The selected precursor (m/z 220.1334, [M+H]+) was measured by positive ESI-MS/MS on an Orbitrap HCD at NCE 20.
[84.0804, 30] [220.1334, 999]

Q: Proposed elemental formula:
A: C13H17NO2
Q: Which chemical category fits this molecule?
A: Organoheterocyclic compounds / Piperidines
Q: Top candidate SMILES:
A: COC(=O)c1ccc(C2CCNCC2)cc1
